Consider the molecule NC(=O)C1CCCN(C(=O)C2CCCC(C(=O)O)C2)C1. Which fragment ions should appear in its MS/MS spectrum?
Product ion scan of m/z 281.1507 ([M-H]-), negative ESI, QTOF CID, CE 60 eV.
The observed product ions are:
peak 152.071 I=999 "C8H10NO2-"
peak 127.087 I=816 "C6H11N2O-"
peak 107.050 I=764 "C7H7O-"
peak 109.066 I=242 "C7H9O-"
peak 126.092 I=133 "C7H12NO-"
peak 98.062 I=73 "C5H8NO-"
peak 84.048 I=72
peak 153.055 I=41 "C8H9O3-"
Collision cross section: 165.9
